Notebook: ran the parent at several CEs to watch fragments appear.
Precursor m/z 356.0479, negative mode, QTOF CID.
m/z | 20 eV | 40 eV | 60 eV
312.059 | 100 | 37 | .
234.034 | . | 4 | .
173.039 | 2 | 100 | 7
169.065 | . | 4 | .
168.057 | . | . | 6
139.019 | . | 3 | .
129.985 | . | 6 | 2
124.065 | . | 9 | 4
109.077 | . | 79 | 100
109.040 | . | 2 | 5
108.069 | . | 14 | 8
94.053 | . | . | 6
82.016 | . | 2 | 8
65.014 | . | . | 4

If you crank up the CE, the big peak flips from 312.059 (C13H15ClN3O2S-) to 109.077 (C6H9N2-).
Question: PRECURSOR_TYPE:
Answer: [M-H]-
Question: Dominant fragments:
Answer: 312.059 C13H15ClN3O2S-, 173.039 C6H9N2O2S-, 109.077 C6H9N2-, 108.069 C6H8N2-
Question: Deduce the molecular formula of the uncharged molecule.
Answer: C14H16ClN3O4S
Question: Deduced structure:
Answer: Cc1ccc(Cl)c(C(=O)O)c1NS(=O)(=O)c1cn(C(C)C)cn1
Question: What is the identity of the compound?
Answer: 6-chloro-3-methyl-2-[1-(propan-2-yl)-1H-imidazole-4-sulfonamido]benzoic acid
